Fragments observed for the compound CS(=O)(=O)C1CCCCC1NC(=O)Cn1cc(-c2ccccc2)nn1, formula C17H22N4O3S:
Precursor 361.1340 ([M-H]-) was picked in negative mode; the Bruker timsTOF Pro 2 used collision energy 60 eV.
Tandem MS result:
- >30%: 63.964 78.987
- 5-30%: 101.040 116.050
Ion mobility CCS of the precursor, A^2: 189.1
